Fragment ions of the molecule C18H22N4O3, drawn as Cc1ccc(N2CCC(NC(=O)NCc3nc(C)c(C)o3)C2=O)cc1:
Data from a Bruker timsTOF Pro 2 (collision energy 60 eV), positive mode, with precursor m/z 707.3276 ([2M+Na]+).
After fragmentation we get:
149.067/3 149.071/5 213.098/13 213.103/8 239.080/19 [C12H12N2NaO2+] 365.158/100 [C18H22N4NaO3+]
Collision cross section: 249.4
